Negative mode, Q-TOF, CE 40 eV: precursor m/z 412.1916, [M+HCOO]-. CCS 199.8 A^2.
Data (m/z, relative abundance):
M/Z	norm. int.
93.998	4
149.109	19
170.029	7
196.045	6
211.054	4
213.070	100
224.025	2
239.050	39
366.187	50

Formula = C18H29N3O3S
Smiles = C1(C)(C)CCC(NC(=O)NC(C)c2cccc(S(=O)(=O)NC)c2)CC1
Name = 1-(4,4-dimethylcyclohexyl)-3-{1-[3-(methylsulfamoyl)phenyl]ethyl}urea
